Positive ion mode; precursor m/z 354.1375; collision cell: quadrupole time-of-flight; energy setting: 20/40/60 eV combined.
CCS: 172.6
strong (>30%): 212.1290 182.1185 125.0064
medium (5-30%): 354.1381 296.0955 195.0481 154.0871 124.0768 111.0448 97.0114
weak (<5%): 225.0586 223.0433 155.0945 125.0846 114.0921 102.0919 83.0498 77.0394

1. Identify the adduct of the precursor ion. [M+H]+
2. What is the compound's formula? C17H23NO5S
3. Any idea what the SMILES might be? CC1COCCN1C(=O)C1(S(=O)(=O)c2ccccc2)CCOCC1
